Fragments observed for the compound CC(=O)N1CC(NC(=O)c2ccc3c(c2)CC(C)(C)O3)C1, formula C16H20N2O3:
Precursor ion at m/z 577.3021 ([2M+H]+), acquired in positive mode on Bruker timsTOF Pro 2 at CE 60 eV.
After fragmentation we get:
> moz:175.076; ab:100; assignment:C11H11O2+
> moz:116.071; ab:39
> moz:230.118; ab:29; assignment:C14H16NO2+
> moz:289.155; ab:27; assignment:C16H21N2O3+
> moz:248.128; ab:19
> moz:247.145; ab:8; assignment:C14H19N2O2+
> moz:174.092; ab:6; assignment:C11H12NO+
> moz:202.124; ab:6; assignment:C13H16NO+
> moz:74.060; ab:5; assignment:C3H8NO+
> moz:200.107; ab:5; assignment:C13H14NO+
> moz:192.103; ab:4; assignment:C11H14NO2+
> moz:188.107; ab:4; assignment:C12H14NO+
CCS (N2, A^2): 242.1
